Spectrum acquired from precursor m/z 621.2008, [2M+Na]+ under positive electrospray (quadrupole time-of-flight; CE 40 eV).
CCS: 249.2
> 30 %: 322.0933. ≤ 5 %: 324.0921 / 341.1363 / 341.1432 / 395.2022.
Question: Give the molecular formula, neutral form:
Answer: C11H17N5O3S
